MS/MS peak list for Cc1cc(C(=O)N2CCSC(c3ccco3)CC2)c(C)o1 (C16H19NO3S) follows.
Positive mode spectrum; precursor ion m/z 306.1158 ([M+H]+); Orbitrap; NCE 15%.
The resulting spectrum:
mass;Intensity;assignment
79.054;2;C6H7+
107.049;83;C7H7O+
116.016;7;C4H6NOS+
123.044;100;C7H7O2+
135.080;6;C9H11O+
210.058;6;C10H12NO2S+
212.074;61;C10H14NO2S+
306.116;19;C16H20NO3S+
